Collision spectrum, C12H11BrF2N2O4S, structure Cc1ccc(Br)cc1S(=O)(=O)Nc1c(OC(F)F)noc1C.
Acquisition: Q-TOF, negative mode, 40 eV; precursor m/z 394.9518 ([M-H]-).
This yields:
232.9277   100 <C7H6BrO2S->
78.9188   96 <Br->
168.9655   29 <C7H6Br->
299.9327   22 <C10H7BrNO3S->
235.9677   5
